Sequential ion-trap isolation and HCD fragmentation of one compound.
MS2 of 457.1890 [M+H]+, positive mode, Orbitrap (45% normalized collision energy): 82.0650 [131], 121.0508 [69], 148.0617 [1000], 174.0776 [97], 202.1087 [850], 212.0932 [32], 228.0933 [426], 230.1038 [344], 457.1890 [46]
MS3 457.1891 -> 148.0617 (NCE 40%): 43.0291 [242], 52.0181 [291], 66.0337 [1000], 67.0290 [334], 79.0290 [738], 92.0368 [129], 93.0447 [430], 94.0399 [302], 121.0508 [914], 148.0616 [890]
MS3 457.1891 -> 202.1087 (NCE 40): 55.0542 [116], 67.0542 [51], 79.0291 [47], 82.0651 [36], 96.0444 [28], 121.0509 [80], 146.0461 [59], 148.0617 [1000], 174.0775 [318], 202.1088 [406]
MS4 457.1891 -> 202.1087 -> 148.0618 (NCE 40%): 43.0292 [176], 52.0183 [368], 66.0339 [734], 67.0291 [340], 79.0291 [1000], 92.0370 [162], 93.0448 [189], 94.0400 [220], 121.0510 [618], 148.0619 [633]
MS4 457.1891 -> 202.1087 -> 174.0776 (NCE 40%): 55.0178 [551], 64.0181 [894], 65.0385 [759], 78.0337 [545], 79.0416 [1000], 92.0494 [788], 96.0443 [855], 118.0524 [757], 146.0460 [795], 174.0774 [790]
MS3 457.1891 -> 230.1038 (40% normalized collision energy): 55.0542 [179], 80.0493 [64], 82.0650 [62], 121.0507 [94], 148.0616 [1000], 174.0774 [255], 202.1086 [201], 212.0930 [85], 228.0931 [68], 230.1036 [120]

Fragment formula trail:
C24H22FN8O+ -(C18H16FN3O)-> C6H6N5+
C24H22FN8O+ -(C14H10FN3O)-> C10H12N5+ -(C4H6)-> C6H6N5+
C24H22FN8O+ -(C14H10FN3O)-> C10H12N5+ -(C2H4)-> C8H8N5+
C24H22FN8O+ -(C13H10FN3)-> C11H12N5O+
1. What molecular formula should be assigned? C24H21FN8O
2. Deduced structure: O=C(Nc1ccc2nc(-c3cccc(F)c3)[nH]c2c1)C1CCN(c2ccc3nncn3n2)CC1
